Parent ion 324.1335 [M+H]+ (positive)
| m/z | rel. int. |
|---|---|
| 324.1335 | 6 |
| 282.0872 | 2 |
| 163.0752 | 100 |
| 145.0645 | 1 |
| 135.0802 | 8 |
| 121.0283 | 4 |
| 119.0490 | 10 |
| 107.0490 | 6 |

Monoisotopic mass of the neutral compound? 323.1270. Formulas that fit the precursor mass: C13H18ClN7O (+0.3 ppm), C10H18F5N3O3 (-1.9 ppm), C18H17N3O3 (-2.4 ppm), C18H20ClF2N (+3.1 ppm); 22 CHNOPSFCl formulas within 5 ppm. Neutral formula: C18H17N3O3. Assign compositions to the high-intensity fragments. 163.0752 C10H11O2+; 135.0802 C9H11O+; 119.0490 C8H7O+. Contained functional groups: amide, benzene ring. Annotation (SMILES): CCCOc1ccccc1C(=O)Nc1nonc1-c1ccccc1. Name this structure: N-(4-phenyl-1,2,5-oxadiazol-3-yl)-2-propoxybenzamide. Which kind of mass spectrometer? Orbitrap ID-X. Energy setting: NCE 15.
